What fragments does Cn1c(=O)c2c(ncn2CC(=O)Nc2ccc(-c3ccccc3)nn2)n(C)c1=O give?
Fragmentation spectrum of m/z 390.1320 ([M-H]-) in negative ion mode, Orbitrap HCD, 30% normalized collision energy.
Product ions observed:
intense [> 30 %]: 179.0576 [C7H7N4O2-] | moderate [5–30 %]: 390.1313 [C19H16N7O3-],219.0523 [C9H7N4O3-],196.0516 [C11H6N3O-],170.0725 [C10H8N3-],136.0519 [C6H6N3O-] | faint [≤ 5 %]: 193.0731 [C8H9N4O2-]
